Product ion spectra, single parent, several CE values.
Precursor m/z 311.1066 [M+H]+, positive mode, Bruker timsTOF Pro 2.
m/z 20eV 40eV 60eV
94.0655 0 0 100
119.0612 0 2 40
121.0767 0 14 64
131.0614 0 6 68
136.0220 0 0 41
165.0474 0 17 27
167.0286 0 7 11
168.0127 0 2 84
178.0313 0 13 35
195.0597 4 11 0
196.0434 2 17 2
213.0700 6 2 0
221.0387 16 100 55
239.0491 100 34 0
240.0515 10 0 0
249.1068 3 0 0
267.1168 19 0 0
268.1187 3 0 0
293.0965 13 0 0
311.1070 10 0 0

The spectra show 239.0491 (C10H11N2O3S+) as the strongest signal at low energy, with 94.0655 (C6H8N+) taking its place at high energy.
- Molecular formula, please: C14H18N2O4S
- Structure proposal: O=C(O)c1csc(C2CCN(C(=O)OCC3CC3)CC2)n1
